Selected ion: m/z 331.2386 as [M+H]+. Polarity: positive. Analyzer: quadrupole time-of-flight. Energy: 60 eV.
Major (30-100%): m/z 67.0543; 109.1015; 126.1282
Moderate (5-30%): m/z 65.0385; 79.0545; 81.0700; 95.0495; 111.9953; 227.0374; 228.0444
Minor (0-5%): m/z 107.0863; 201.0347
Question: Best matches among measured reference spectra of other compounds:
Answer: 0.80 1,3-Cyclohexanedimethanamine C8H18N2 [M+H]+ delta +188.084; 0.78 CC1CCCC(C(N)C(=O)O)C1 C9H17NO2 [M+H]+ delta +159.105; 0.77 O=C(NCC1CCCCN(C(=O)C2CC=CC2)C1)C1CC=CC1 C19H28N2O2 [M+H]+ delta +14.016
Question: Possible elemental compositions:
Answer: C17H31FN2O3 (-1.7 ppm), C20H30N2O2 (+1.8 ppm), C10H28F2N8O2 (+3.0 ppm); 14 CHNOPSFCl formulas within 10 ppm
Question: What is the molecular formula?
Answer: C20H30N2O2
Question: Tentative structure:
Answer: O=C(NCC1CCC(CNC(=O)C2CC=CC2)CC1)C1CC=CC1
